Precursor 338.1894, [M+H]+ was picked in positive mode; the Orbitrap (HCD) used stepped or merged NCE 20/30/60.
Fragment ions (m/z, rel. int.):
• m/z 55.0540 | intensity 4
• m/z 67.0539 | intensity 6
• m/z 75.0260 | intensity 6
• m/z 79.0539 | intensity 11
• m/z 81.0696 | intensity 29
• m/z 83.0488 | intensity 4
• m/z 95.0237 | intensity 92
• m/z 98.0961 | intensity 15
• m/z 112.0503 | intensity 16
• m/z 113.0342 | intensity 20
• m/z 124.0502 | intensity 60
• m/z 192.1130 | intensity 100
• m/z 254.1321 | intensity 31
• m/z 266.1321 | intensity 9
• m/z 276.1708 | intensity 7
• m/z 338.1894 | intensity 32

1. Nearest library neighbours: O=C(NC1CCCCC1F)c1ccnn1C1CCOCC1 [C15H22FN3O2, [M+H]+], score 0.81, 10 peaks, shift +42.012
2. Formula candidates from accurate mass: C17H27N3O2S (-0.8 ppm), C15H21F2N7 (-1.6 ppm), C12H28ClN7S (+1.7 ppm), C25H23N (-2.7 ppm), C12H22F3N7O (-5.0 ppm); 14 CHNOPSFCl formulas within 5 ppm
3. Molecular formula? C17H27N3O2S
4. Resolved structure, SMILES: n1c(C(=O)N2CCCCC(SCC)C2)ccn1C1CCOCC1
